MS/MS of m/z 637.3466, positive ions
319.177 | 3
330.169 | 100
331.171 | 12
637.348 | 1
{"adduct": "[2M+H]+", "formula": "C16H22N4O3", "precursor_ion": "C32H45N8O6+", "instrument": "Bruker timsTOF Pro 2", "collision_energy": "20/40/60 eV combined", "ccs": "249.8"}
